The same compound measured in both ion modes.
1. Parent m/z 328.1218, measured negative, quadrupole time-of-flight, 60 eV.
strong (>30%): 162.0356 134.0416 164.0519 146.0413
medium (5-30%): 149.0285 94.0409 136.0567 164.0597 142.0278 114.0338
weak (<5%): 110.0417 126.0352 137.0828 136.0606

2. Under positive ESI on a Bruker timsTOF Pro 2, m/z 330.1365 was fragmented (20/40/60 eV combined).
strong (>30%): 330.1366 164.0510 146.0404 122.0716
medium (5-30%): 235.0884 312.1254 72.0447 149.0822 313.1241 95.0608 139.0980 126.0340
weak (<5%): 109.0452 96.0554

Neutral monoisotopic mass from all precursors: 329.1291 from 328.1218 as [M-H]-, 329.1292 from 330.1365 as [M+H]+.
Question: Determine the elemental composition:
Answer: C16H16FN5O2
Question: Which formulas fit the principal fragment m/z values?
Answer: from the [M-H]- precursor, 164.0519 C9H7FNO-, 162.0356 C9H5FNO-, 146.0413 C9H5FN-, 134.0416 C8H5FN-, 94.0409 C4H4N3-
Question: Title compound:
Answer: 7-fluoro-2-oxo-N-{2-[(pyrazin-2-yl)amino]ethyl}-1,2,3,4-tetrahydroquinoline-4-carboxamide
Question: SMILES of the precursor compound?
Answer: O=C1CC(C(=O)NCCNc2cnccn2)c2ccc(F)cc2N1
